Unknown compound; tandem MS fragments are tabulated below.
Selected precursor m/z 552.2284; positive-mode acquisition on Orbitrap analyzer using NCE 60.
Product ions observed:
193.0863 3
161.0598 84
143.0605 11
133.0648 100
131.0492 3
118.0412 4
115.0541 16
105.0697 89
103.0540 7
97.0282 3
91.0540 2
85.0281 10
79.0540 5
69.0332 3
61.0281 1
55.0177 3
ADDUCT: [M+NH4]+
FORMULA: C23H34O14
GROUPS: alcohol; methoxy; glycoside; benzene ring
NAME: Isosyringinoside
SMILES: COc1cc(C=CCOC2OC(CO)C(O)C(O)C2O)cc(OC)c1OC1OC(CO)C(O)C(O)C1O
